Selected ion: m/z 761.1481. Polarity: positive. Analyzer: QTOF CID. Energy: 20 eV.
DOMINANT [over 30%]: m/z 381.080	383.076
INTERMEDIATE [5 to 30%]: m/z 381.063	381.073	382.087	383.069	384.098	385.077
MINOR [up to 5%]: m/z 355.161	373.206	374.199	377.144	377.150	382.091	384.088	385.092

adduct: [2M+H]+
neutral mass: 380.0710
formula: C16H17ClN4O3S
